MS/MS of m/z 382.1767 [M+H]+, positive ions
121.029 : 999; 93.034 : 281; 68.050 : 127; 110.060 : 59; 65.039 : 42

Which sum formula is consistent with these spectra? C21H23N3O4
Main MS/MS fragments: 121.029 C7H5O2+, 110.060 C6H8NO+, 93.034 C6H5O+, 68.050 C4H6N+, 65.039 C5H5+
Report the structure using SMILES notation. Cc1cc(C2CCCN2C(=O)c2ccc(OCc3c(C)noc3C)cc2)no1
Substance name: 3-(1-{4-[(3,5-dimethyl-1,2-oxazol-4-yl)methoxy]benzoyl}pyrrolidin-2-yl)-5-methyl-1,2-oxazole
Instrument: Bruker timsTOF Pro 2
Energy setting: 60 eV
CCS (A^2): 198.9
